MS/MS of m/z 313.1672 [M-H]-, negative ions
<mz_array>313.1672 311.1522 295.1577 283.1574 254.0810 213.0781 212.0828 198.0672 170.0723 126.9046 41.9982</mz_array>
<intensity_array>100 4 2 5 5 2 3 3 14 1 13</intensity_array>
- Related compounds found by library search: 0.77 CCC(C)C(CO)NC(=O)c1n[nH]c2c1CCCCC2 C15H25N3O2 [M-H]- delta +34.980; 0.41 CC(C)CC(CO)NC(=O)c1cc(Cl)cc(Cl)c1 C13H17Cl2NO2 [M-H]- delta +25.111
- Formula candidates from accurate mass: C17H22N4O2 (+0.6 ppm), C10H22N10S (-1.5 ppm), C9H26N6O4S (+2.7 ppm); 15 CHNOPSFCl formulas within 5 ppm
- So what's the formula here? C17H22N4O2
- Formula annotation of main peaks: 283.1574 C16H19N4O-, 212.0828 C12H10N3O-, 170.0723 C10H8N3-, 41.9982 CNO-
- What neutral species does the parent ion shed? CH2O (formaldehyde) to 283.1574
- Functional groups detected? amide, alcohol, aniline nitrogen, benzene ring, pyrimidine
- Can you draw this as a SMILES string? CCC(C)C(CO)NC(=O)c1cccc(Nc2ncccn2)c1
- Instrument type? Orbitrap ID-X
- CE: NCE 20/45/60 merged
